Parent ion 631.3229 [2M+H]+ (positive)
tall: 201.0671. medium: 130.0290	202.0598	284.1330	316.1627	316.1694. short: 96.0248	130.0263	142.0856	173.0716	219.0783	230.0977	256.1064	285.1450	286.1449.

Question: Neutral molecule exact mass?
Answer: 315.1583
Question: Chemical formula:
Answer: C17H21N3O3
Question: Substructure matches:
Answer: amide; methoxy; benzene ring; piperidine
Question: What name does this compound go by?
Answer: 2-ethyl-4-(4-methoxypiperidine-1-carbonyl)-1,2-dihydrophthalazin-1-one
Question: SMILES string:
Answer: CCn1nc(C(=O)N2CCC(OC)CC2)c2ccccc2c1=O
Question: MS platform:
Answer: Bruker timsTOF Pro 2
Question: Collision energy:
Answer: 60 eV
